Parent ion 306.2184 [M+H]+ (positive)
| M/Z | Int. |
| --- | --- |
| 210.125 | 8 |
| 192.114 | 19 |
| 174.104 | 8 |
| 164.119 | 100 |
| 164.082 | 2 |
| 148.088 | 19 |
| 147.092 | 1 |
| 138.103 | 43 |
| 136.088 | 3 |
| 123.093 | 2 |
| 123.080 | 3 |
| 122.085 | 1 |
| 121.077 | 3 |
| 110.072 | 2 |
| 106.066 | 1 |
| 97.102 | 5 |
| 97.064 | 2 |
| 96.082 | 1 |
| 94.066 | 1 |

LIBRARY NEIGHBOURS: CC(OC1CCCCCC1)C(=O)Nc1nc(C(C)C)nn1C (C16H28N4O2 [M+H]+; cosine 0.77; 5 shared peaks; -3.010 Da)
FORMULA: C17H27N3O2
SMILES: C1(c2n[nH]c(NC(=O)C(C)OC3CCCC(C)C3)c2C)CC1
INSTRUMENT: Bruker timsTOF Pro 2
COLLISION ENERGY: 40 eV
CCS: 183.6
